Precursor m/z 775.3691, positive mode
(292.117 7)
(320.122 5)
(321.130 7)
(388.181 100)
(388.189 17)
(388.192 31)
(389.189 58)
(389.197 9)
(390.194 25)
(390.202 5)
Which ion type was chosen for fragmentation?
[2M+H]+
Theoretical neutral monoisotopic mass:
387.1808
Which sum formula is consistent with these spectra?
C21H21N7O
Peak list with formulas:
388.189 C21H22N7O+
Which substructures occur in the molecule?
benzene ring
What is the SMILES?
n1ccnc2ccc(-c3noc(C4CCc5nnn(C6CCCC6)c5C4)n3)cc12
Instrument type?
Bruker timsTOF Pro 2
Collision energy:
40 eV
CCS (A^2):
263.4
